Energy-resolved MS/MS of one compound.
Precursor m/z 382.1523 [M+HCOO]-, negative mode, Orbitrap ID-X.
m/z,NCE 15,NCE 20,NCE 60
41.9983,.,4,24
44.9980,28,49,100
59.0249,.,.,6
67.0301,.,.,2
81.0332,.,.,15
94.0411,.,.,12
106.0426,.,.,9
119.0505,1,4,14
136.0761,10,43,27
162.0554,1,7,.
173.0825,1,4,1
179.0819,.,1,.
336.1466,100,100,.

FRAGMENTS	336.1466 C18H18N5O2-, 136.0761 C8H10NO-, 119.0505 C8H7O-, 94.0411 C4H4N3-, 81.0332 C3H3N3-, 41.9983 CNO-
FORMULA	C18H19N5O2
SMILES	O=C(NCCc1ccc(O)cc1)Nc1ccn(Cc2ccccn2)n1
